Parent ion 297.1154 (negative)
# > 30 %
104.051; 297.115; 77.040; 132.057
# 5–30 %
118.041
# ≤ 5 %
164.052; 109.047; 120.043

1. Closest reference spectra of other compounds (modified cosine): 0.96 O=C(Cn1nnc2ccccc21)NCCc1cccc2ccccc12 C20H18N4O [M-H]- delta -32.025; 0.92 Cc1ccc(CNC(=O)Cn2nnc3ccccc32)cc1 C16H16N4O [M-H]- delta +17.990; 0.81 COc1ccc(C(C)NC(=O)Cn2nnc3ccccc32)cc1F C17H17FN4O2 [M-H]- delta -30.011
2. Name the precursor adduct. [M-H]-
3. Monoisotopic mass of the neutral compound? 298.1230
4. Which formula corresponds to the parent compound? C16H15FN4O
5. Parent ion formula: C16H14FN4O-
6. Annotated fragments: 132.057 C7H6N3-, 118.041 C6H4N3-
7. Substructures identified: amide; benzene ring; aryl fluoride
8. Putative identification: 2-(1H-1,2,3-benzotriazol-1-yl)-N-[2-(3-fluorophenyl)ethyl]acetamide
9. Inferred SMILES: O=C(Cn1nnc2ccccc21)NCCc1cccc(F)c1
10. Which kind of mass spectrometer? Bruker timsTOF Pro 2
11. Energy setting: 20 eV
12. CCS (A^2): 170.5
